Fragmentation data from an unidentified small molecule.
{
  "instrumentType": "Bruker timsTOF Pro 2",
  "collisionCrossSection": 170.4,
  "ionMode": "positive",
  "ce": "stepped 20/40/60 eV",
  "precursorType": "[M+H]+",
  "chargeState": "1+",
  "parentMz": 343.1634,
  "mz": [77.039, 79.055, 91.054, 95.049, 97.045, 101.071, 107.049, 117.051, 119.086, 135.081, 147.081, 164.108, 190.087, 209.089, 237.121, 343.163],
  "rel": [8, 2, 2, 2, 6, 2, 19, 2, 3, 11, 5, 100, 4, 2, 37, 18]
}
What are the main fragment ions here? 237.121 C10H16F3N2O+, 190.087 C11H12NO2+, 147.081 C10H11O+, 135.081 C9H11O+, 119.086 C9H11+, 107.049 C7H7O+, 97.045 C6H6F+, 77.039 C6H5+. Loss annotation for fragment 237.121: C7H6O. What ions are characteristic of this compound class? 91.054 = benzyl/tropylium; 77.039 = phenyl. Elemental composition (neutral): C17H21F3N2O2. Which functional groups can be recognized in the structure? urea; benzene ring; trifluoromethyl. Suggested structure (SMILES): C(NC(=O)N1Cc2ccccc2OCC1C)C1(C(F)(F)F)CCC1.
